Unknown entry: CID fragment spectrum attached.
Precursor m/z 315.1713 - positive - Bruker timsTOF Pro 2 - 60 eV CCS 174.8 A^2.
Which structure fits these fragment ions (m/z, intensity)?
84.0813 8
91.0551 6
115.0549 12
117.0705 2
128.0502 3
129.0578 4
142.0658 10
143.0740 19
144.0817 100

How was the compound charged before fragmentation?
[M+H]+
From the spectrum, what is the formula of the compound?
C18H22N2O3
2D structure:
Cc1cccc2c(CCC(=O)N3CCC(C)(C(=O)O)C3)c[nH]c12
